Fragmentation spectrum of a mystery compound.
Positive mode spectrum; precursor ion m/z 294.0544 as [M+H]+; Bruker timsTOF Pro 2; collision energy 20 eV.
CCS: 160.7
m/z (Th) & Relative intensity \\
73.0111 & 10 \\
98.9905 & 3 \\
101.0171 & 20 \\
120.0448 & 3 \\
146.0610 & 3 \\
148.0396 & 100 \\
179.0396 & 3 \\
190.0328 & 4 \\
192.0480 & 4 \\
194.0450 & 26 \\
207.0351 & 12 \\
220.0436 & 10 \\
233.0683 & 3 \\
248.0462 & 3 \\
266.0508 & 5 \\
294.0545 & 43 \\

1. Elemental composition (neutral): C12H11N3O4S
2. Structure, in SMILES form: Cc1nnsc1C(=O)Nc1cccc(OCC(=O)O)c1
3. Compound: 2-[3-(4-methyl-1,2,3-thiadiazole-5-amido)phenoxy]acetic acid
